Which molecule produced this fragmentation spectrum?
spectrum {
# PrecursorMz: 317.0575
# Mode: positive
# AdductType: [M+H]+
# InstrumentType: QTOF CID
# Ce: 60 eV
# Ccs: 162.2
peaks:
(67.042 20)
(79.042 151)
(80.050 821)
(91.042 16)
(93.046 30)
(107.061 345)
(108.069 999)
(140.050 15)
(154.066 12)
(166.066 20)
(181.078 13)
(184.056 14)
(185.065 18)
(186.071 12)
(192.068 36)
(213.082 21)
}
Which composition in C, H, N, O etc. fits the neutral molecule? C13H11F3N2O2S. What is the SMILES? Cc1ccncc1NS(=O)(=O)c1ccccc1C(F)(F)F.
